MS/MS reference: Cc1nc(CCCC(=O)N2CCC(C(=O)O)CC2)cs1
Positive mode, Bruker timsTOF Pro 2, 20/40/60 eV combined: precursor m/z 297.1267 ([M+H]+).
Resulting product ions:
# S > 30 %
140.0542; 168.0488; 297.1272
# M 5–30 %
112.0226; 130.0872
# W ≤ 5 %
70.9958; 99.0270; 112.0769
CCS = 169.7
